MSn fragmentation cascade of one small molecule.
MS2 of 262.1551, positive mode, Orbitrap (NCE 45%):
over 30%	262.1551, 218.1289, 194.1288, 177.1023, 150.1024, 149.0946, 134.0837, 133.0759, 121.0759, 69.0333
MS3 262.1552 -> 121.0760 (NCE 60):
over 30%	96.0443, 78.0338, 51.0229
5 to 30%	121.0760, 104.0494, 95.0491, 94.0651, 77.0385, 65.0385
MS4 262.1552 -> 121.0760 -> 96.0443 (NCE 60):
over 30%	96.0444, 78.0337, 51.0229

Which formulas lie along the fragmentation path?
C14H20N3O2+ -(C7H11NO2)-> C7H9N2+
Adduct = [M+H]+
Formula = C14H19N3O2
Smiles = O=C(NCc1ccnc(N2CCOCC2)c1)C1CC1
